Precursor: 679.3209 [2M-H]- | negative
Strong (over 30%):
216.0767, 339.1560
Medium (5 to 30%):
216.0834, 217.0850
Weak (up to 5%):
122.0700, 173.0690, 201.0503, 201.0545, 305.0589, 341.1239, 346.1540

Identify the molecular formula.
C17H20N6O2
Deduced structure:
CCC(NC(=O)c1cc(-c2ccc(OC)cc2)n[nH]1)c1nc(C)n[nH]1
MS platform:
Bruker timsTOF Pro 2
CE:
stepped 20/40/60 eV
CCS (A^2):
272.8
